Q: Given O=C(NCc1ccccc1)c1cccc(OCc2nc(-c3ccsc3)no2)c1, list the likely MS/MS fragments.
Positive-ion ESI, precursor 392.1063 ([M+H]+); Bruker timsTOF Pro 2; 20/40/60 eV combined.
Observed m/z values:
short (0-5%)	364.1113 [C20H18N3O2S+] / 229.0436 [C12H9N2OS+] / 227.0644
medium (5-30%)	392.1079 [C21H18N3O3S+] / 375.0802 [C21H15N2O3S+] / 347.0854 / 335.0857 / 285.0335 [C14H9N2O3S+] / 257.0387 / 240.1024 [C15H14NO2+] / 137.0177 [C6H5N2S+]
tall (30-100%)	91.0549 [C7H7+]
Collision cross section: 189.8
